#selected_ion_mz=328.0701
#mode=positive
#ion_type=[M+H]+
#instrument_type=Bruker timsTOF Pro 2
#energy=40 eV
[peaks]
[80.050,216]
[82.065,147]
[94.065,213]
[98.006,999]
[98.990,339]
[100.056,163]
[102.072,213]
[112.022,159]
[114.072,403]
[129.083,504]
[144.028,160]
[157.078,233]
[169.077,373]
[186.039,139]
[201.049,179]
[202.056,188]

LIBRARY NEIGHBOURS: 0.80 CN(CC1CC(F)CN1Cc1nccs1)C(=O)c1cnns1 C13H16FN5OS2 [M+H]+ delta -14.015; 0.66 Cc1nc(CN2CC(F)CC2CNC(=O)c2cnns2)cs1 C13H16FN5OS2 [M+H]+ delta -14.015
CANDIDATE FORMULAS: C12H14FN5OS2 (+1.4 ppm), C13H23Cl2NS2 (-6.3 ppm), C11H13ClF3N3O3 (+9.4 ppm); 79 CHNOPSFCl formulas within 10 ppm
FORMULA: C12H14FN5OS2
PRECURSOR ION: C12H15FN5OS2+
FRAGMENTS: 129.083 C6H10FN2+; 114.072 C6H9FN+; 98.006 C4H4NS+
RDBE: 8
SMILES: O=C(NCC1CC(F)CN1Cc1nccs1)c1cnns1
NAME: N-{[(2S,4S)-4-fluoro-1-[(1,3-thiazol-2-yl)methyl]pyrrolidin-2-yl]methyl}-1,2,3-thiadiazole-5-carboxamide
